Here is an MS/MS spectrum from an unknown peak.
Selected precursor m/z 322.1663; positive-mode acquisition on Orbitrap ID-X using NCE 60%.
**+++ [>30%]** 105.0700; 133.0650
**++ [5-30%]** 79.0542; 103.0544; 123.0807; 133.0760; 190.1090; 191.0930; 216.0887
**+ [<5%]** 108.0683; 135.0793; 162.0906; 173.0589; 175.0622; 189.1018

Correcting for [M+H]+, the parent compound comes out at 322.1663 - 1.0073 = 321.1590 Da.
Against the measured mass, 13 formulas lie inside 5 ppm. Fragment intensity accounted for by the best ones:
C18H19N5O +0.2 ppm, 100%
C15H20FN5O2 -3.4 ppm, 100%
C17H23NO5 +4.4 ppm, 77%
C16H24N3O2P -5.0 ppm, 84%
Coverage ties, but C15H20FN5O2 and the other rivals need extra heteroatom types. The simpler C18H19N5O is right (+0.2 ppm; RDBE 12).
So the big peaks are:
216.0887 C10H10N5O+, loss of C8H10
190.1090 C9H12N5+, loss of C9H8O
133.0650 C9H9O+, loss of C9H11N5
105.0700 C8H9+, loss of C10H11N5O
103.0544 C8H7+, loss of C10H13N5O
Structural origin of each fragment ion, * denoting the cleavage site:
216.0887 *C(=O)Nc1cnc(-n2nc(C)cc2C)nc1
190.1090 *Nc1cnc(-n2nc(C)cc2C)nc1
133.0650 *C(=O)c1cc(C)ccc1C
105.0700 *c1cc(C)ccc1C
The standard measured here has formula C18H19N5O and structure Cc1cc(C)nn1-c1ncc(NC(=O)c2cc(C)ccc2C)cn1.
